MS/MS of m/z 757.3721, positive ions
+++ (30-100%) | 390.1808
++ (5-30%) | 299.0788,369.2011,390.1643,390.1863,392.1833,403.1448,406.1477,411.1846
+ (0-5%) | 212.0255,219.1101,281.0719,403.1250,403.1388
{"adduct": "[2M+Na]+", "formula": "C21H25N3O3", "precursor_ion": "C42H50N6NaO6+", "fragments": "299.0788 C17H12N2NaO2+", "rdbe": "11", "groups": "amide; aniline nitrogen; benzene ring", "smiles": "CCC1CN(CC(=O)Nc2cccc(C(=O)N(C)C)c2)c2ccccc2O1", "instrument": "Bruker timsTOF Pro 2", "collision_energy": "40 eV", "ccs": "276.3"}
